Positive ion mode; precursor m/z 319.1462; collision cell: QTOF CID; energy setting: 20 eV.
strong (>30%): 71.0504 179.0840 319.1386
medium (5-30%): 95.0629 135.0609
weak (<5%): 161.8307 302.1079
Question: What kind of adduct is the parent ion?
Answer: [M+H]+
Question: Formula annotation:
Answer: C17H19FN2O3
Question: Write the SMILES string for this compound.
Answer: C1COC(c2noc(C3(c4ccc(F)cc4)CCOCC3)n2)C1
